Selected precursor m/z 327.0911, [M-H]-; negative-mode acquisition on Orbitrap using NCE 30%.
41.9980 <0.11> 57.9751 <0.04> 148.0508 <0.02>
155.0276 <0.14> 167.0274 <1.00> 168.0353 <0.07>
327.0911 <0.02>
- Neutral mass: 328.0994
- Molecular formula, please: C16H16N4O2S
- What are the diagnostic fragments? 41.9980 = cyanate
- Which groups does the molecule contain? thioether, benzene ring, pyrimidine
- Propose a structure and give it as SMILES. Cc1ccc(-c2noc(CSc3nc(=O)c(C)c(C)[nH]3)n2)cc1
